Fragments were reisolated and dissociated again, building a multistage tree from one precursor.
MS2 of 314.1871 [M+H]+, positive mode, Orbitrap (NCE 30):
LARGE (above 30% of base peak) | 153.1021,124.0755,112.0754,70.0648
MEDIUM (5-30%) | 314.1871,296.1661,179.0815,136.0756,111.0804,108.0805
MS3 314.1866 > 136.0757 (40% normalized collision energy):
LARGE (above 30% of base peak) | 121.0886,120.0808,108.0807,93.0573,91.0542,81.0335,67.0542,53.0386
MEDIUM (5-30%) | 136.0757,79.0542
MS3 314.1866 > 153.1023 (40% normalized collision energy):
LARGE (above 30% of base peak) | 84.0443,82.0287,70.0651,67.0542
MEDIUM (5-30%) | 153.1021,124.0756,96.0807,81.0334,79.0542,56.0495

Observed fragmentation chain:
C18H24N3O2+ -(C10H14N2O)-> C8H10NO+
C18H24N3O2+ -(C10H11NO)-> C8H13N2O+
Based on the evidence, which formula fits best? C18H23N3O2. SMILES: Cc1cc(C)c(NC(=O)N2CCCC2c2cc(C)no2)c(C)c1.
